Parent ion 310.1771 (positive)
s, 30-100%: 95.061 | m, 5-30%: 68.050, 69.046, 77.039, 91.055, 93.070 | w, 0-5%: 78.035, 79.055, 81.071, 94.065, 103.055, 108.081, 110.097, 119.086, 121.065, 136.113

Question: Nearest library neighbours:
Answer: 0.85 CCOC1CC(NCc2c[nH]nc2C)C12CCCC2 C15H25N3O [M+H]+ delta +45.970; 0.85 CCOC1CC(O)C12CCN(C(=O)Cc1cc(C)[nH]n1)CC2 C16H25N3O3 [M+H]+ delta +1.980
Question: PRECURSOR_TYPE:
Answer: [M+H]+
Question: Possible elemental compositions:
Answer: C18H22F3N (-2.0 ppm), C15H23N3O4 (+3.1 ppm), C12H27N3O4S (-7.8 ppm), C10H21F2N7O2 (-8.6 ppm); 21 CHNOPSFCl formulas within 10 ppm
Question: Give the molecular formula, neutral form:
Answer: C15H23N3O4
Question: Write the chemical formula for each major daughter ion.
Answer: 110.097 C7H12N+; 95.061 C5H7N2+; 93.070 C7H9+; 91.055 C7H7+; 79.055 C6H7+; 77.039 C6H5+; 69.046 C3H5N2+; 68.050 C4H6N+
Question: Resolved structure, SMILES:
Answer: COC1CCCC(C(NC(=O)C(C)n2cccn2)C(=O)O)C1
Question: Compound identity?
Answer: 2-(3-methoxycyclohexyl)-2-[2-(1H-pyrazol-1-yl)propanamido]acetic acid
Question: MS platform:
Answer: Bruker timsTOF Pro 2
Question: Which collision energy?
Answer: 60 eV
